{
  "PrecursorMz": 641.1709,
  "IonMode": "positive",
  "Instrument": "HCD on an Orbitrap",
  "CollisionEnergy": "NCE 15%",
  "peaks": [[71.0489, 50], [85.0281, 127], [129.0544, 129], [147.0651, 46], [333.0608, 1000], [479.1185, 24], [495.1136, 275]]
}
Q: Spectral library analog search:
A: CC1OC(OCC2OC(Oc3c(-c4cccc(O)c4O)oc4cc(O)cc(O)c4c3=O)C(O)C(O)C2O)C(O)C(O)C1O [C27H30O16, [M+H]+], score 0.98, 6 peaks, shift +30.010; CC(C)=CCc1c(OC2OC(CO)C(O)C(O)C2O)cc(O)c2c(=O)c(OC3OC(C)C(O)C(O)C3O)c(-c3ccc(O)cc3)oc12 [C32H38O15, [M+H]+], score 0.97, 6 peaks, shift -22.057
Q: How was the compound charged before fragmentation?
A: [M+H]+
Q: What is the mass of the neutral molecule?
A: 640.1639
Q: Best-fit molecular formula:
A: C28H32O17
Q: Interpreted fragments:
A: 495.1136 C22H23O13+; 333.0608 C16H13O8+; 147.0651 C6H11O4+; 129.0544 C6H9O3+; 85.0281 C4H5O2+; 71.0489 C4H7O+
Q: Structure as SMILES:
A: COc1cc(O)c2c(=O)c(OC3OC(C)C(O)C(O)C3O)c(-c3ccc(O)c(O)c3)oc2c1OC1OC(CO)C(O)C(O)C1O
